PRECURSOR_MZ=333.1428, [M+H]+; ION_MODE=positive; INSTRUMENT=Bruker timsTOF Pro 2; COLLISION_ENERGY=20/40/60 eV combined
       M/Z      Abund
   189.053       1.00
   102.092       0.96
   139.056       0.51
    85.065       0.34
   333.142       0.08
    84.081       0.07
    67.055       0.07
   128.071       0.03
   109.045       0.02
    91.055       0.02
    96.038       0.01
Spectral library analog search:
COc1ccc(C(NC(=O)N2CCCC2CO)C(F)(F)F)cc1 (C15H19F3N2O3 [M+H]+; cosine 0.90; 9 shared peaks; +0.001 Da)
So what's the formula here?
C15H19F3N2O3
Can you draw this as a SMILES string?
COc1ccc(C(NC(=O)NCC2CCCO2)C(F)(F)F)cc1
